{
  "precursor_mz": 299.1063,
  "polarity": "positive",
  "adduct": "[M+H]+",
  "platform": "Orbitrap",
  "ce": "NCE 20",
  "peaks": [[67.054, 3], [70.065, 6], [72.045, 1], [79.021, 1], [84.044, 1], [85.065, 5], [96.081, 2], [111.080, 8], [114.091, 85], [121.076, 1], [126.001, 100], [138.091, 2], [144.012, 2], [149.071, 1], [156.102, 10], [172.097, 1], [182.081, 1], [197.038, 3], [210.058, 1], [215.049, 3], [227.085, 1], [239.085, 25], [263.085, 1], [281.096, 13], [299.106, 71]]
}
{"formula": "C13H18N2O4S", "smiles": "Cc1nscc1C(=O)N(CCC(=O)O)CC1CCCO1"}
